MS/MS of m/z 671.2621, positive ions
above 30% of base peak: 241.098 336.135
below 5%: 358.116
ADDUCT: [2M+H]+
FORMULA: C19H17N3O3
FRAGMENTS: 336.135 C19H18N3O3+; 241.098 C14H13N2O2+
SMILES: c1cc(Cn2ccccc2=O)ccc1NC(=O)c1cc(C2CC2)on1
INSTRUMENT: Bruker timsTOF Pro 2
COLLISION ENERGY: 20 eV
CCS: 256.7
